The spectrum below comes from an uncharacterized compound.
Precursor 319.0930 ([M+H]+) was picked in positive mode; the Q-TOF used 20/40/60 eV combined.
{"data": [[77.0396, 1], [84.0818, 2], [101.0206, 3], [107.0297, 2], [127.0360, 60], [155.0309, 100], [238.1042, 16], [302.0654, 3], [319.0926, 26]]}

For [M+H]+ the neutral molecule weighs 319.0930 - 1.0073 = 318.0857.
Elemental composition C13H16F2N2O3S (+2.4 ppm, RDBE 6), picked from 72 formulas within 10 ppm.
MS2 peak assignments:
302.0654 C13H14F2NO3S+, loss of ammonia (H3N)
238.1042 C13H14F2NO+, loss of H3NO2S
155.0309 C8H5F2O+, loss of C5H12N2O2S
127.0360 C7H5F2+, loss of C6H12N2O3S
Rough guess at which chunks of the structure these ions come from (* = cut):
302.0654 *S(=O)(=O)C1CCCN(C(=O)c2ccc(C(F)F)cc2)C1
238.1042 *C1CCCN(C(=O)c2ccc(C(F)F)cc2)C1
155.0309 *C(=O)c1ccc(C(F)F)cc1
127.0360 *c1ccc(C(F)F)cc1
Verdict: NS(=O)(=O)C1CCCN(C(=O)c2ccc(C(F)F)cc2)C1 (formula C13H16F2N2O3S).
